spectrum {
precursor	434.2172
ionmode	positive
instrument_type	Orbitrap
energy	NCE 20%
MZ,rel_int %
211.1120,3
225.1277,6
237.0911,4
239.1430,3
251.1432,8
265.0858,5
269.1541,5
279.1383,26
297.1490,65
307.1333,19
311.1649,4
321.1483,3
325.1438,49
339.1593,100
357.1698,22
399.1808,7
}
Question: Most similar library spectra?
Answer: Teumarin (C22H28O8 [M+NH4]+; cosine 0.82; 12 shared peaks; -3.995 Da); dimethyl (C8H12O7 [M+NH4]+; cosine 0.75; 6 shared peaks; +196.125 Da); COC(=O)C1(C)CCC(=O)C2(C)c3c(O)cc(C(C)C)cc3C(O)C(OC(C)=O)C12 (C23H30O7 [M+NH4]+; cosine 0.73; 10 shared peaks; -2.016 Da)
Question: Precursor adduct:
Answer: [M+NH4]+
Question: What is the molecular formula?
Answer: C23H28O7
Question: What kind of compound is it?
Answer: Lipids and lipid-like molecules > Steroids and steroid derivatives
Question: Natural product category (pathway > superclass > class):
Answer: Terpenoids / Diterpenoids / Abeoabietane diterpenoids
Question: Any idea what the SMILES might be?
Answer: COC(=O)C1(C)C(=O)C=CC2(C)c3c(O)cc(C(C)C)cc3C(O)C(OC(C)=O)C12
Question: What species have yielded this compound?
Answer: Leonurus sibiricus, Chaiturus marrubiastrum
